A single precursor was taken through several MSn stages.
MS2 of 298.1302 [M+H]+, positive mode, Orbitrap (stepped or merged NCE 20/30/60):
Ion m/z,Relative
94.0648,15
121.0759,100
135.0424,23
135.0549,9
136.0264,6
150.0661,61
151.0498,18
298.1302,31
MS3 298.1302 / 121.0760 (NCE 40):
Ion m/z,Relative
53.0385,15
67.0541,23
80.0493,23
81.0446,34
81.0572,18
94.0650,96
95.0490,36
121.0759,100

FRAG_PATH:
C15H16N5O2+, minus C8H7N3O2 gives C7H9N2+
1. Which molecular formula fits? C15H15N5O2
2. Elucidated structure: COc1ccc(-c2noc(C3CCc4[nH]ncc4C3)n2)cn1
